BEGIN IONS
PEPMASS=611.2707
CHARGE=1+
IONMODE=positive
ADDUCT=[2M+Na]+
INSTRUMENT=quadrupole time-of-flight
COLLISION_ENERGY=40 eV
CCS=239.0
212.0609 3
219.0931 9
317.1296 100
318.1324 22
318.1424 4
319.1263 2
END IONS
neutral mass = 294.1402
formula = C15H22N2O2S
smiles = Cc1nc(C2CCCN(CC3(C(=O)O)CC3)C2)sc1C
name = 1-{[3-(4,5-dimethyl-1,3-thiazol-2-yl)piperidin-1-yl]methyl}cyclopropane-1-carboxylic acid
